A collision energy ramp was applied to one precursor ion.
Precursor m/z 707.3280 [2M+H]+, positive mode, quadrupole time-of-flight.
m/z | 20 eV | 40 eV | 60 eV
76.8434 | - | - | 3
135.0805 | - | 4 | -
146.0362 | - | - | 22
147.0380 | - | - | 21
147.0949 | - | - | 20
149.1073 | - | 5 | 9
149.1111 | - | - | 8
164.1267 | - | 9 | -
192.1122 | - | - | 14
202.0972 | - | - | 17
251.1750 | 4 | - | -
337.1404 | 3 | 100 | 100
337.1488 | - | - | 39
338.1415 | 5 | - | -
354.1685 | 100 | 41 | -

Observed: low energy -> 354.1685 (C17H20N7O2+) base peak; high energy -> 337.1404 (C17H17N6O2+) base peak.
{"fragments": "354.1685 C17H20N7O2+, 337.1404 C17H17N6O2+, 192.1122 C10H14N3O+, 146.0362 C7H4N3O+", "formula": "C17H19N7O2", "smiles": "Cn1cc(C2CCCCN2C(=O)c2ccnc3c(C(N)=O)cnn23)cn1"}
